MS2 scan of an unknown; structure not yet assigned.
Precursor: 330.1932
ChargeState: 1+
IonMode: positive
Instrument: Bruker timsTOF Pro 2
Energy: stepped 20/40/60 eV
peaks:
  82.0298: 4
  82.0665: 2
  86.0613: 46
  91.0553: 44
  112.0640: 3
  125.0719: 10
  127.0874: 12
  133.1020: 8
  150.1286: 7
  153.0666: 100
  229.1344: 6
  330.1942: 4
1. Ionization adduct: [M+H]+
2. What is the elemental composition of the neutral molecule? C17H23N5O2
3. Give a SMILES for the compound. CCC(CNC(=O)c1cn(CC(=O)N(C)C)nn1)c1ccccc1
